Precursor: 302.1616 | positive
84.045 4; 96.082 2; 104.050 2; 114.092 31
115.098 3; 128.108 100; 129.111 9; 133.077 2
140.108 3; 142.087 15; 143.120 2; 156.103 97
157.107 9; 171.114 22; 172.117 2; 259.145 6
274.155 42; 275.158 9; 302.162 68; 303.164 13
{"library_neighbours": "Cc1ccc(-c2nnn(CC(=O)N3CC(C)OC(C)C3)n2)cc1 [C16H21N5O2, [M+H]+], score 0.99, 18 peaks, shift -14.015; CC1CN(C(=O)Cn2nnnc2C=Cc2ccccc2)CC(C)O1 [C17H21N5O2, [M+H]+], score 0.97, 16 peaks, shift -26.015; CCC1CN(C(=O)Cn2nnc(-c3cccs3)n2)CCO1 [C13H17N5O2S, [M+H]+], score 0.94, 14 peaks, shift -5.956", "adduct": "[M+H]+", "neutral_mass": "301.1539", "candidate_formulas": "C15H19N5O2 (+1.5 ppm), C7H24ClN9S (-6.9 ppm), C9H24ClN5O4 (+8.8 ppm); 23 CHNOPSFCl formulas within 10 ppm", "formula": "C15H19N5O2", "fragments": "156.103 C8H14NO2+, 128.108 C7H14NO+, 114.092 C6H12NO+", "smiles": "CC1CN(C(=O)Cn2nnc(-c3ccccc3)n2)CC(C)O1", "instrument": "Bruker timsTOF Pro 2", "collision_energy": "20 eV", "ccs": "178.1"}
